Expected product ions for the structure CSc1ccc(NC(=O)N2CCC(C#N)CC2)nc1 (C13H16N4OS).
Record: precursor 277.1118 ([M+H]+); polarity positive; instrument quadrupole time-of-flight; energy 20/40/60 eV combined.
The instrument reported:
94.0660:57 "C6H8N+"
97.0117:135
108.9988:101 "C5H3NS+"
111.0926:142 "C6H11N2+"
124.0224:145 "C6H6NS+"
152.0048:78 "C6H4N2OS+"
167.0283:1000 "C7H7N2OS+"
277.1125:371 "C13H17N4OS+"
